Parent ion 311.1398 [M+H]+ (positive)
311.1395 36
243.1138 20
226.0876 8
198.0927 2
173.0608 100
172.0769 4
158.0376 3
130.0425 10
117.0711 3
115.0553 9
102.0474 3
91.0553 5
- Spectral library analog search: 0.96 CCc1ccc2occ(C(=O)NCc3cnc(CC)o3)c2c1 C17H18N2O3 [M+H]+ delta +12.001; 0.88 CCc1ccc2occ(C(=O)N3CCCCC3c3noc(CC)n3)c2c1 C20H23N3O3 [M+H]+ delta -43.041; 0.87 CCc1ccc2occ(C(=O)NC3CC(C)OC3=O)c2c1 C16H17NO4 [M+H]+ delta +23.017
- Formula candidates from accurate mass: C11H18N8OS (+0.3 ppm), C18H18N2O3 (+2.5 ppm), C14H24ClFO4 (-7.1 ppm), C13H24F2N2S2 (-7.7 ppm); 39 CHNOPSFCl formulas within 10 ppm
- Molecular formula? C18H18N2O3
- Annotated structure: CCc1ccc2occ(C(=O)NCc3cnc(C4CC4)o3)c2c1
- MS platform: Bruker timsTOF Pro 2
- Collision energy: stepped 20/40/60 eV
